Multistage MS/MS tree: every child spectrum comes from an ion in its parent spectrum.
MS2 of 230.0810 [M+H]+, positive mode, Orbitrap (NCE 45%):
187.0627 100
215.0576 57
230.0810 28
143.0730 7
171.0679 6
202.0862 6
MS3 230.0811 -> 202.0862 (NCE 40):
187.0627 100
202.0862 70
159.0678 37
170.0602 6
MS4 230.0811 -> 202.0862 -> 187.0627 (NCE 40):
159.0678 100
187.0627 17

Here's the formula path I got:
C13H12NO3+ -(CO)-> C12H12NO2+ -(CH3)-> C11H9NO2+
1. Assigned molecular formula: C13H11NO3
2. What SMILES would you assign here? COc1ccc(-c2cncc(C(=O)O)c2)cc1
